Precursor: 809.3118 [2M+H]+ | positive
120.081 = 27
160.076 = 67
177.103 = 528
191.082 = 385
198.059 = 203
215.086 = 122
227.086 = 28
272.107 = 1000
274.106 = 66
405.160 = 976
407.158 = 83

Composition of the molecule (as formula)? C19H24N4O4S. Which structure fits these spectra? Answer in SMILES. N(Cc1ccc(CS(=O)(=O)NC)cc1)C(=O)CNC(=O)NCc1ccccc1. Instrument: Bruker timsTOF Pro 2. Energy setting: 20/40/60 eV combined. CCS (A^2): 268.4.
